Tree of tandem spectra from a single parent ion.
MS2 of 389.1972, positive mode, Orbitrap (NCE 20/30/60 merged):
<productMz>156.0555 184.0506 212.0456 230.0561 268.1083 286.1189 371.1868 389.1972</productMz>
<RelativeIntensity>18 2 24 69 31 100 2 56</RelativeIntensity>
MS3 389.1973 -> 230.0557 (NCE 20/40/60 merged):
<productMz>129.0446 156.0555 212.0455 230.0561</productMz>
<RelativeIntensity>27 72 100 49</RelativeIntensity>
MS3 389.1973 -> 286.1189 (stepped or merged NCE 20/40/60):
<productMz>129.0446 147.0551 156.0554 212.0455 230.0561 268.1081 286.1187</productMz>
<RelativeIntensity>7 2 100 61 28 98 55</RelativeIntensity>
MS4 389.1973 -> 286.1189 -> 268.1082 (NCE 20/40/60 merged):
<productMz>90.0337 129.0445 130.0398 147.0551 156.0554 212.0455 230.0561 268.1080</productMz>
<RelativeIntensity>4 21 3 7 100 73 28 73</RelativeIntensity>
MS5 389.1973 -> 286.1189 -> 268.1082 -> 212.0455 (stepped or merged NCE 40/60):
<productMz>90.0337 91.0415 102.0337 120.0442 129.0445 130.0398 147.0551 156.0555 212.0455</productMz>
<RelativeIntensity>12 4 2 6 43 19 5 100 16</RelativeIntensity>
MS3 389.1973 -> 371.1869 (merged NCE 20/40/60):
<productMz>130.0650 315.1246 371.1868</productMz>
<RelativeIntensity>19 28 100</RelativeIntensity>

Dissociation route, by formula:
C23H25N4O2+ -(H2O)-> C23H23N4O+
ADDUCT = [M+H]+
FORMULA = C23H24N4O2
SMILES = CCN(C(=O)c1cc2c(=O)n(CC(C)C)c3ccccc3n2n1)c1ccccc1
NAME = N-ETHYL-5-(2-METHYLPROPYL)-4-OXO-N-PHENYL-4H,5H-PYRAZOLO[1,5-A]QUINOXALINE-2-CARBOXAMIDE
